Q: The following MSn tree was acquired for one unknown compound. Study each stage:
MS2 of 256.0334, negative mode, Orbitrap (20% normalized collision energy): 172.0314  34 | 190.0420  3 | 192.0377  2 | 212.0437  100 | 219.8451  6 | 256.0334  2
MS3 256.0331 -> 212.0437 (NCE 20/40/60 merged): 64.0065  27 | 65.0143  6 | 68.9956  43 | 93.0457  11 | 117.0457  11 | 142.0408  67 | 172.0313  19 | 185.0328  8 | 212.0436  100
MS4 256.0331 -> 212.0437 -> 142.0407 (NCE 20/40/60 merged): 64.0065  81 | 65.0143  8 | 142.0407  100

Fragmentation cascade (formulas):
C10H5F3N3O2- -(CO2)-> C9H5F3N3- -(CHF3)-> C8H4N3-
Give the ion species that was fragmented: [M-H]-
Elemental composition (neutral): C10H6F3N3O2
Identify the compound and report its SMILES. O=C(O)c1cnn(-c2ccccn2)c1C(F)(F)F
